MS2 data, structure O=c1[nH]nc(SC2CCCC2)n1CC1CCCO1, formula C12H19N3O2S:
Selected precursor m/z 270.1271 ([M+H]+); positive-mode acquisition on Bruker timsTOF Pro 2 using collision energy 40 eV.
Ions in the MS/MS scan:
[67.0557,0.03] [C5H7+] [75.0029,0.03] [85.0659,0.09] [C5H9O+] [118.0079,1.00] [C2H4N3OS+] [130.0082,0.05] [C3H4N3OS+] [142.0080,0.03] [C4H4N3OS+] [156.0232,0.03] [C5H6N3OS+] [172.0548,0.02] [C6H10N3OS+] [184.0547,0.12] [C7H10N3OS+] [202.0653,0.17] [C7H12N3O2S+]
Collision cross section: 161.8
